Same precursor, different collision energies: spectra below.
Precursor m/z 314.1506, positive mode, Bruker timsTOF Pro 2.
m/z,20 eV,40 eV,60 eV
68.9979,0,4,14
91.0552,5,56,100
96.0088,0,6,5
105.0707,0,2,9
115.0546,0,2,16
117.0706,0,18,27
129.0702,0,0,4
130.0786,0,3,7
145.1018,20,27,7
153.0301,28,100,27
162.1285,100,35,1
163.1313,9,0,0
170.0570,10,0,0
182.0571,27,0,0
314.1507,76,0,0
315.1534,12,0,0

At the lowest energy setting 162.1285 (C11H16N+) is the base peak; at the highest, 91.0552 (C7H7+) is.
1. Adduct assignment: [M+H]+
2. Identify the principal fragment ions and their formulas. 182.0571 C7H8N3O3+; 162.1285 C11H16N+; 153.0301 C6H5N2O3+; 145.1018 C11H13+; 117.0706 C9H9+; 115.0546 C9H7+; 91.0552 C7H7+
3. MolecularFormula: C17H19N3O3
4. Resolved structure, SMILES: Cn1c(=O)[nH]cc(C(=O)N2CCCC2Cc2ccccc2)c1=O
